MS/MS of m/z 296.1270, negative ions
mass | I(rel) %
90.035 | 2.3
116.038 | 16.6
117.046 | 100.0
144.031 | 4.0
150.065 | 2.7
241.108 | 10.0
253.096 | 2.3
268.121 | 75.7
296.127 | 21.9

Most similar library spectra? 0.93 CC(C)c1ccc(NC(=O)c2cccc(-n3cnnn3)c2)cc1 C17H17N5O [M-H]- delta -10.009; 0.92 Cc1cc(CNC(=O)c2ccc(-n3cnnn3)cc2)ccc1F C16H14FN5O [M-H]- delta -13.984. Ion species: [M-H]-. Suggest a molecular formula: C14H15N7O. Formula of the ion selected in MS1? C14H14N7O-. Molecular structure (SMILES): Cc1nn(C)c(C)c1NC(=O)c1ccc(-n2cnnn2)cc1. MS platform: Bruker timsTOF Pro 2. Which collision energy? 20 eV. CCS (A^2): 176.7.
